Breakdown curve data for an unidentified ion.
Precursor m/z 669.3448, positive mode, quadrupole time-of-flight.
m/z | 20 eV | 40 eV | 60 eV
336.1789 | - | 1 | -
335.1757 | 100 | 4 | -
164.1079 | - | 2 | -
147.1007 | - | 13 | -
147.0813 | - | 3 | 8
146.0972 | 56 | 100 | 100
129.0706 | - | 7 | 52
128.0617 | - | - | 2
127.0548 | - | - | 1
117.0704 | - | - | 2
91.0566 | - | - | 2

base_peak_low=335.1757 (C21H23N2O2+); base_peak_high=146.0972 (C10H12N+)
Q: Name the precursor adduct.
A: [2M+H]+
Q: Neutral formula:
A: C21H22N2O2
Q: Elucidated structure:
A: CC(NC(=O)NC1C2Cc3ccccc3C21)C1COc2ccccc21
